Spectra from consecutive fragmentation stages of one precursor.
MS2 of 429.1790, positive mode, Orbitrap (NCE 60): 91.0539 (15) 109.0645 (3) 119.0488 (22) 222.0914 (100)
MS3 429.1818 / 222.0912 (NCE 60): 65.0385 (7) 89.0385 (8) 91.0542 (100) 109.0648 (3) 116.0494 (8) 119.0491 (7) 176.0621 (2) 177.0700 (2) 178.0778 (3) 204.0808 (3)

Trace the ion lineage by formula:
C26H25N2O4+, minus C11H13NO3 gives C15H12NO+
{"adduct": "[M+H]+", "formula": "C26H24N2O4", "smiles": "c1ccccc1CC(NC(=O)C(c1ccccc1)N1Cc2ccccc2C1=O)C(=O)OC"}
